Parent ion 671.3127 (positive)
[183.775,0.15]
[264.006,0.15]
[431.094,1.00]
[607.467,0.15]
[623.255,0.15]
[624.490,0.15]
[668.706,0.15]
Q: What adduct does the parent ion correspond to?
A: [2M+Na]+
Q: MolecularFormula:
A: C15H24N4O2S
Q: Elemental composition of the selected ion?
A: C30H48N8NaO4S2+
Q: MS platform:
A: Bruker timsTOF Pro 2
Q: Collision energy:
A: 20 eV
